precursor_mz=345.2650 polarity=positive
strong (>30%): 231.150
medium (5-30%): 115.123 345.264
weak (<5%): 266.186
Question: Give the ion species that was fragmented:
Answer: [M+H]+
Question: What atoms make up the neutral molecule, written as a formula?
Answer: C20H32N4O
Question: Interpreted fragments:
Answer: 231.150 C14H19N2O+, 115.123 C6H15N2+
Question: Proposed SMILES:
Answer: CN(C)C1CCN(C(=O)NC2CCN(CCc3ccccc3)CC2)C1
Question: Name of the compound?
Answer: 3-(dimethylamino)-N-[1-(2-phenylethyl)piperidin-4-yl]pyrrolidine-1-carboxamide
Question: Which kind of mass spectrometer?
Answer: Bruker timsTOF Pro 2
Question: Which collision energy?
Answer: 20 eV
Question: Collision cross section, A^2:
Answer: 188.6
